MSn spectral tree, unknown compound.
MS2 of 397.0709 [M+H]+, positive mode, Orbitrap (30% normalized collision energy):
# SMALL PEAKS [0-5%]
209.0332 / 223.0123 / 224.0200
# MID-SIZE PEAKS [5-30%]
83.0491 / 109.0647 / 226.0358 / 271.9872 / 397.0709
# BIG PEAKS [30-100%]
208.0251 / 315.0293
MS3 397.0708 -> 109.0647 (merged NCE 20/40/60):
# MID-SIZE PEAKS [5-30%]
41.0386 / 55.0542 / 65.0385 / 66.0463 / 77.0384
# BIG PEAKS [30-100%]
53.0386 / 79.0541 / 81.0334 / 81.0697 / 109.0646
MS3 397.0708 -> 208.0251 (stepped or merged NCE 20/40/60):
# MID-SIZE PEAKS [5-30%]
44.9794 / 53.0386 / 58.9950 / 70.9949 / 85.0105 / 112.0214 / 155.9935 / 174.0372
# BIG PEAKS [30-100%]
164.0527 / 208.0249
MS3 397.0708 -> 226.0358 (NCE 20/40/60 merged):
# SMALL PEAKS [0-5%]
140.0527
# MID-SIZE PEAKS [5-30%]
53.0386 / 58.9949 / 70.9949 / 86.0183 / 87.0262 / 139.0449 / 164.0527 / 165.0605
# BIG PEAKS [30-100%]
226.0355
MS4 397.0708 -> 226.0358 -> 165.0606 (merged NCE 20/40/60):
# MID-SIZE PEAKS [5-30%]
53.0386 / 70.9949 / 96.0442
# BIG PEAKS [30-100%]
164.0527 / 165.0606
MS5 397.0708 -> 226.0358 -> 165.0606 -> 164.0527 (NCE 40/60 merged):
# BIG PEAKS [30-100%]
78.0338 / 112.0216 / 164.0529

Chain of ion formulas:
C17H21N2O3S3+ -(C10H12N2O2S3)-> C7H9O+
C17H21N2O3S3+ -(C7H11NO3S)-> C10H10NS2+
C17H21N2O3S3+ -(C7H9NO2S)-> C10H12NOS2+
Elemental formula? C17H20N2O3S3. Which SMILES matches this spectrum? Cc1nc(-c2cc(S(=O)(=O)NC(C)Cc3ccco3)c(C)s2)sc1C.
